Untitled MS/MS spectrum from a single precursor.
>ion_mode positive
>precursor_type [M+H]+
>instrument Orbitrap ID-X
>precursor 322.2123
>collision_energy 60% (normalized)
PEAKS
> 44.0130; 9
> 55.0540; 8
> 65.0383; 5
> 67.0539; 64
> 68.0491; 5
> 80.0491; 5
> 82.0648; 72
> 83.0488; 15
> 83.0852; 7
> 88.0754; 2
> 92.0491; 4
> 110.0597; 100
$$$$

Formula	C17H27N3O3
Smiles	O=C(NCC(c1ccco1)N1CCOCC1)NC1CCCCC1
